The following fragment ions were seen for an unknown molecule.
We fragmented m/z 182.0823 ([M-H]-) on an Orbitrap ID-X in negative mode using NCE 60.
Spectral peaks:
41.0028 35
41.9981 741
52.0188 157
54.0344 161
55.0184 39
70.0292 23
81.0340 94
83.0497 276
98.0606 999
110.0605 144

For [M-H]- the neutral molecule weighs 182.0823 + 1.0073 = 183.0896.
Neutral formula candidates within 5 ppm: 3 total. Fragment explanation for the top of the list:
C9H13NO3 +0.2 ppm, 100%
C7H15F2NS +1.4 ppm, 6%
C4H14ClN5O +4.9 ppm, 0%
Second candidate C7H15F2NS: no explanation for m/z 98.0606. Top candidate C9H13NO3: C5H8NO-.
The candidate C9H13NO3 wins on explained fragment intensity; error +0.2 ppm, RDBE 4.
Given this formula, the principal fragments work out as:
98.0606 C5H8NO-, loss of C4H4O2
83.0497 C5H7O-, loss of C4H5NO2
54.0344 C3H4N-, loss of C6H8O3
52.0188 C3H2N-, loss of C6H10O3
41.9981 CNO-, loss of C8H12O2; cyanate
Fragment-to-structure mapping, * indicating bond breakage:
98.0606 *NC(=O)C1(*)CCC1
54.0344 *NC1CC1
The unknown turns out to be 1-(cyclopropylcarbamoyl)cyclobutane-1-carboxylic acid; its formula is C9H13NO3 and its SMILES is N(C(=O)C1(C(=O)O)CCC1)C1CC1.
